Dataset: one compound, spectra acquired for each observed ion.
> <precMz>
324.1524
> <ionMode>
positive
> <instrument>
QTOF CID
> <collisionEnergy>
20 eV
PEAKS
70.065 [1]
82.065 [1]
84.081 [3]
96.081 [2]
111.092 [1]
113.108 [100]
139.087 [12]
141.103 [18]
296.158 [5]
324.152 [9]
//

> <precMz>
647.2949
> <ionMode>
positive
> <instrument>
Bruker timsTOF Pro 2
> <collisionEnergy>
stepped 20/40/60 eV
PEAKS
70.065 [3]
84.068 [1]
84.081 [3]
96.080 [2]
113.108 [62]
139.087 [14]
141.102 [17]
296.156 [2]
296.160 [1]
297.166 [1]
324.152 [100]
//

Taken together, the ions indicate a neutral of 323.1451 from 324.1524 as [M+H]+; 323.1438 from 647.2949 as [2M+H]+.
Formula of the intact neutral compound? C16H19F2N3O2
What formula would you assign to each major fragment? from the [2M+H]+ precursor, 324.152 C16H20F2N3O2+, 141.102 C7H13N2O+, 139.087 C7H11N2O+, 113.108 C6H13N2+, 84.081 C5H10N+
What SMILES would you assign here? O=C(NCCc1cccc(F)c1F)N1CCN(C2CC2)C(=O)C1
